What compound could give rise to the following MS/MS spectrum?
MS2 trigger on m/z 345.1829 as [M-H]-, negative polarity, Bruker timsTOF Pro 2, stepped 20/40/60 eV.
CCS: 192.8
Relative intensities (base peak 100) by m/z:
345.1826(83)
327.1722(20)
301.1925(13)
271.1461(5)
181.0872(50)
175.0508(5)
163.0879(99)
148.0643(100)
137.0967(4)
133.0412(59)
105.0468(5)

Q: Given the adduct [M-H]-, what is the neutral mass? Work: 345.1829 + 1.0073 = 346.1902 Da.
Considering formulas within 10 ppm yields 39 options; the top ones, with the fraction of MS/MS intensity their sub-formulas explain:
C19H26N2O4 +2.7 ppm, 100%
C13H27N6O3P +5.6 ppm, 100%
C12H23FN8O3 +7.1 ppm, 100%
Candidate C19H26N2O4 preferred (+2.7 ppm, RDBE 8); candidates such as C13H27N6O3P achieve the same coverage only with more heteroatom kinds.
Proposed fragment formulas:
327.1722 C19H23N2O3-, loss of water (H2O)
301.1925 C18H25N2O2-, loss of carbon dioxide (CO2)
181.0872 C10H13O3-, loss of C9H12N2O
163.0879 C9H11N2O-, loss of C10H14O3
148.0643 C8H8N2O-, loss of C11H17O3
Likely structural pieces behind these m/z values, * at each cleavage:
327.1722 *C(=O)C1(CC(=O)Nc2ccc(N(C)C(C)=O)cc2)CCCCCC1
301.1925 *C1(CC(=O)Nc2ccc(N(C)C(C)=O)cc2)CCCCCC1
181.0872 *C(=O)CC1(C(=O)O)CCCCCC1
163.0879 *Nc1ccc(N(C)C(C)=O)cc1
The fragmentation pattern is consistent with CC(=O)N(C)c1ccc(NC(=O)CC2(C(=O)O)CCCCCC2)cc1, formula C19H26N2O4.
